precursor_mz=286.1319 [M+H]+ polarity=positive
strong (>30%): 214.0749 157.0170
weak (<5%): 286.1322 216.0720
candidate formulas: C13H20ClN3O2 (+0.8 ppm), C9H21FN3O4P (-2.6 ppm), C12H25Cl2NO2 (-5.6 ppm), C19H15N3 (-6.9 ppm), C10H20FNO7 (+7.9 ppm); 21 CHNOPSFCl formulas within 10 ppm
formula: C13H20ClN3O2
groups: amide, morpholine, pyrazole, aryl chloride
name: 4-(4-chloro-1,5-dimethyl-1H-pyrazole-3-carbonyl)-2,5,5-trimethylmorpholine
smiles: Cc1c(Cl)c(C(=O)N2CC(C)OCC2(C)C)nn1C
instrument: Bruker timsTOF Pro 2
collision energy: 20 eV
ccs: 162.4
